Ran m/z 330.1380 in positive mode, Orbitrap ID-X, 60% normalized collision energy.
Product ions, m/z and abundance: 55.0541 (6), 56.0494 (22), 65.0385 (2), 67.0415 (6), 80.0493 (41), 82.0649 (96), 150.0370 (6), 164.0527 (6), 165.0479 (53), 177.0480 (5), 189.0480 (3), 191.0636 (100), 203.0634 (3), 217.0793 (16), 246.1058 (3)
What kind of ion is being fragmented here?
[M+H]+
Composition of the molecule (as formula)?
C16H19N5OS
Tentative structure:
c1ccc(C)c2nc(N3CCN(Cc4nnc(C)o4)CC3)sc12
